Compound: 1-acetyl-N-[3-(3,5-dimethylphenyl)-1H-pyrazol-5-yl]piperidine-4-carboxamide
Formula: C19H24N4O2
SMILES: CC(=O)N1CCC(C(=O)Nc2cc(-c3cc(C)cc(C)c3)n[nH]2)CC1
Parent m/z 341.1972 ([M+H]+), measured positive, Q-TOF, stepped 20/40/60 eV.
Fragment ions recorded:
# S, >30%
112.076 [C6H10NO+] 188.119 [C11H14N3+] 341.198 [C19H25N4O2+]
# M, 5-30%
84.081 [C5H10N+] 126.092 [C7H12NO+] 146.093 154.087 [C8H12NO2+]
# W, <5%
94.065 [C6H8N+] 105.071 [C8H9+] 131.073 171.092 [C11H11N2+] 238.135 [C15H16N3+] 264.150 [C17H18N3+] 281.177 [C17H21N4+]
Collision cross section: 188.8
